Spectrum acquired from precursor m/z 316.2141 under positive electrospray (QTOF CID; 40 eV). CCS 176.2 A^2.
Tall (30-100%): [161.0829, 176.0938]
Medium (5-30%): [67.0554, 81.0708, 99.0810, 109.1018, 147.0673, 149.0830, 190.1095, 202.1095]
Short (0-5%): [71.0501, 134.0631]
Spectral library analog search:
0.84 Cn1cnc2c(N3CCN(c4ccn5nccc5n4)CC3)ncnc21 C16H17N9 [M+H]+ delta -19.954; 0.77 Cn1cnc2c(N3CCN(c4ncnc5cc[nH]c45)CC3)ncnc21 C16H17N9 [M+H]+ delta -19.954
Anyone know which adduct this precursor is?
[M+H]+
What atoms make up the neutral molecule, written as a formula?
C17H25N5O
Major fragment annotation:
202.1095 C10H12N5+; 190.1095 C9H12N5+; 176.0938 C8H10N5+; 161.0829 C8H9N4+; 147.0673 C7H7N4+; 109.1018 C8H13+; 81.0708 C6H9+; 67.0554 C5H7+
Assign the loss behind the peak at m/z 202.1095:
C7H14O
Annotation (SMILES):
CCC1(CC)C(OC)CC1N(C)c1ncnc2nc(N)ccc12
Which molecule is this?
N4-(2,2-diethyl-3-methoxycyclobutyl)-N4-methylpyrido[2,3-d]pyrimidine-4,7-diamine
